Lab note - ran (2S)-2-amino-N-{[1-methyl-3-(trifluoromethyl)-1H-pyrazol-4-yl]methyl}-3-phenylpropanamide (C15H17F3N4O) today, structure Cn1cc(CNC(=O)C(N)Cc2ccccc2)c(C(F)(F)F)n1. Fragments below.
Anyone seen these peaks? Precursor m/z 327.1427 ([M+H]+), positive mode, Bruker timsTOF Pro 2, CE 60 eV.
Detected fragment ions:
m/z 163.0483 (97) m/z 120.0811 (90) m/z 110.0217 (8) m/z 109.0454 (25) m/z 103.0547 (100) m/z 93.0701 (16) m/z 91.0544 (17) m/z 77.0385 (34)
